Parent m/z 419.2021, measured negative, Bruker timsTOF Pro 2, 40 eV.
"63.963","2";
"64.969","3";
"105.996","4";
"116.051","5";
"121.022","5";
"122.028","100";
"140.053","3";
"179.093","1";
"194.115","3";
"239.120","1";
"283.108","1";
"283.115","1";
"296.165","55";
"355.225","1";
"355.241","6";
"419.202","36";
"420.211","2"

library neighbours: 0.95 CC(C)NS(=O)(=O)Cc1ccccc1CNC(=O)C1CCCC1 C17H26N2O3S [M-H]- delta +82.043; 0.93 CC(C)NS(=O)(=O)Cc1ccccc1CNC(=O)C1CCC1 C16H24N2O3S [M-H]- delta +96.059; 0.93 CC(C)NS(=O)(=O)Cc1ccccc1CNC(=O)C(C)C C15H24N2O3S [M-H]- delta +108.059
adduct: [M-H]-
formula: C22H32N2O4S
fragments: 296.165 C19H22NO2-, 122.028 C3H8NO2S-, 121.022 C3H7NO2S-, 116.051 C8H6N-, 105.996 C2H4NO2S-
smiles: CC(C)NS(=O)(=O)Cc1ccccc1CNC(=O)C12CC3CC(CC(O)(C3)C1)C2
